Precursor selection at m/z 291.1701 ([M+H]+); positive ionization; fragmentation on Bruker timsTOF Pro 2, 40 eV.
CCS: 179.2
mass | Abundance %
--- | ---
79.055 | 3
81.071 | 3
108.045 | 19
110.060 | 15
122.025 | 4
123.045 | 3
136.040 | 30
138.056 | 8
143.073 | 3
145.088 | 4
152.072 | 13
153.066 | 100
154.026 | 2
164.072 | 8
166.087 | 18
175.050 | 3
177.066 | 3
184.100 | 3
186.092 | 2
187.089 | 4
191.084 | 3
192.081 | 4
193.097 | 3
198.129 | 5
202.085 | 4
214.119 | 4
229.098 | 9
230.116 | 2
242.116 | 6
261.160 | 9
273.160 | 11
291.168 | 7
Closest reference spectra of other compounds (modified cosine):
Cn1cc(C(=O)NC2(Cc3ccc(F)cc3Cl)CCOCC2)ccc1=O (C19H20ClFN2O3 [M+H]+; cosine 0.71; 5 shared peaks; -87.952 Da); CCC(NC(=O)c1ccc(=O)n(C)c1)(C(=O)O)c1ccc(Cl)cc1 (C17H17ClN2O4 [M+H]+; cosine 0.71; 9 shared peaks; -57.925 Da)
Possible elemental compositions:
C14H24F2N2S (0.0 ppm), C16H22N2O3 (-0.8 ppm), C9H19FN8O2 (+4.6 ppm), C12H18N8O (+8.5 ppm); 14 CHNOPSFCl formulas within 10 ppm
Top-ranked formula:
C16H22N2O3
Formula, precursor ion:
C16H23N2O3+
Translate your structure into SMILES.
Cn1cc(C(=O)NC2CCOC23CCCCC3)ccc1=O
